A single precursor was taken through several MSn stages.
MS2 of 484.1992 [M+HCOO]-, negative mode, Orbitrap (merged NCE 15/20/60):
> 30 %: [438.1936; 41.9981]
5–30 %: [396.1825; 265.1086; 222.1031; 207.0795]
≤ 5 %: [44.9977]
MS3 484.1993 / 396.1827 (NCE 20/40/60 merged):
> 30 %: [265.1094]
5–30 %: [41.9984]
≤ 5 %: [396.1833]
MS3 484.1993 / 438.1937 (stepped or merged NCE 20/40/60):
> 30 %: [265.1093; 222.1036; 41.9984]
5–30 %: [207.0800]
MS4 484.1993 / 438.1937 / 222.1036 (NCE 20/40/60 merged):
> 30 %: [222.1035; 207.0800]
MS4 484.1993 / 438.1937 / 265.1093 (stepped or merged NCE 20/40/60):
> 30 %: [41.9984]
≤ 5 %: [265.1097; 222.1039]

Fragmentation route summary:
C27H26N5O4-, minus C3H4O3 gives C24H22N5O-
C27H26N5O4-, minus CH2O2 gives C26H24N5O2-, minus C12H12N2O2 gives C14H12N3-
C27H26N5O4-, minus CH2O2 gives C26H24N5O2-, minus C11H11NO gives C15H13N4O-
1. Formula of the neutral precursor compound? C26H25N5O2
2. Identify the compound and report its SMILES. c12nc(-c3ccccc3)cc(C(=O)NC3CCN(C(C)=O)c4ccccc43)c1c(C)nn2C
